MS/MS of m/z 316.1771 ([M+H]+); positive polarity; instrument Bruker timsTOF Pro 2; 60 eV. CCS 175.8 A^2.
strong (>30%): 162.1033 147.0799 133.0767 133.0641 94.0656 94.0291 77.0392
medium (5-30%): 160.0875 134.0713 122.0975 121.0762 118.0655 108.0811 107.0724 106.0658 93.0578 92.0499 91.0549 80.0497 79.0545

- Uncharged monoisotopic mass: 315.1695
- Exercise: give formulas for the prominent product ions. 162.1033 C9H12N3+; 133.0767 C8H9N2+; 94.0656 C6H8N+; 94.0291 C5H4NO+; 91.0549 C7H7+; 80.0497 C5H6N+; 79.0545 C6H7+; 77.0392 C6H5+
- Note: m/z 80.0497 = C5H6N+
- From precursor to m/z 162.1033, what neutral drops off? C7H10N2O2
- What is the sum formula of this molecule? C16H21N5O2
- Which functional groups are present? amide, methoxy, pyrrolidine
- Output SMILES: COCc1n[nH]c(C2CN(C(=O)c3ccc[nH]3)CC2C2CC2)n1
- Molecule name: 5-[(3R,4R)-4-cyclopropyl-1-(1H-pyrrole-2-carbonyl)pyrrolidin-3-yl]-3-(methoxymethyl)-1H-1,2,4-triazole
